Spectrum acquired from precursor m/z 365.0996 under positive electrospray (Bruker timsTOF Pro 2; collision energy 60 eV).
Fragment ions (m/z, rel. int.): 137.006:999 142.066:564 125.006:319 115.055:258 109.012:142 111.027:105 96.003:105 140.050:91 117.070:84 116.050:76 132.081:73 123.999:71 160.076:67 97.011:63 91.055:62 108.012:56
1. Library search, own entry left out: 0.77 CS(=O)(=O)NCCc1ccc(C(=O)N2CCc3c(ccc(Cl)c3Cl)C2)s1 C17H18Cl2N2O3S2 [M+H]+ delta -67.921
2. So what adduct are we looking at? [M+H]+
3. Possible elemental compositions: C17H20N2O3S2 (+2.2 ppm), C15H11F3N6O2 (+7.6 ppm), C14H16N6O4S (-8.4 ppm); 138 CHNOPSFCl formulas within 10 ppm
4. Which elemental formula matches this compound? C17H20N2O3S2
5. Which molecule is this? N-{2-[5-(1,2,3,4-tetrahydroisoquinoline-2-carbonyl)thiophen-2-yl]ethyl}methanesulfonamide
6. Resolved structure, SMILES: CS(=O)(=O)NCCc1ccc(C(=O)N2CCc3ccccc3C2)s1
